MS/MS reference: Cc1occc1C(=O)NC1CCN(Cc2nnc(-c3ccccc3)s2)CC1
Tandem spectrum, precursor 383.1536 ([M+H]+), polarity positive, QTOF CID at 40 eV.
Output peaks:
109.029 (1.00) [C6H5O2+], 178.087 (0.50) [C10H12NO2+], 192.103 (0.02) [C11H14NO2+]
221.129 (0.18) [C12H17N2O2+]
